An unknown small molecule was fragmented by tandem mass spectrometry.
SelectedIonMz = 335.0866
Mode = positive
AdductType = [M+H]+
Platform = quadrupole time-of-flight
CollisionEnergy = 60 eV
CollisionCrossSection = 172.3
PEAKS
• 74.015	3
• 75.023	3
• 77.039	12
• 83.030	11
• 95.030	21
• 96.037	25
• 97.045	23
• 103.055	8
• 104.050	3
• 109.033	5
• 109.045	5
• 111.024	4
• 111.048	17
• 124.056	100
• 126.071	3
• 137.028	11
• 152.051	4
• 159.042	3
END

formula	C16H15FN2O3S
smiles	CN(C(=O)NC1CS(=O)(=O)c2ccccc21)c1ccc(F)cc1
